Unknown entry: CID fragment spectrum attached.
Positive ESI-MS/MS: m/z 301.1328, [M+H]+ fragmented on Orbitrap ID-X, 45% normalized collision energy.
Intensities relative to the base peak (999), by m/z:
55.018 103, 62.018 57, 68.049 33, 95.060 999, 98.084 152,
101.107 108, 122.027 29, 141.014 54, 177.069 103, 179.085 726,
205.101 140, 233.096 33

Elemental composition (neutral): C12H20N4O3S. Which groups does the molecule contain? amide; sulfonamide; pyrazole. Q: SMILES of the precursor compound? C1CCN(C(=O)C(C)n2cccn2)CCN1S(C)(=O)=O.
